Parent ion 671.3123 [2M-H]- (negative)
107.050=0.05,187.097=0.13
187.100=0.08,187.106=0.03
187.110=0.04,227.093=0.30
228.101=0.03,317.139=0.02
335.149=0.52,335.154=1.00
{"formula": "C19H20N4O2", "smiles": "CCc1n[nH]c(-c2ccccc2NC(=O)COc2ccc(C)cc2)n1", "instrument": "Bruker timsTOF Pro 2", "collision_energy": "40 eV", "ccs": "248.8"}
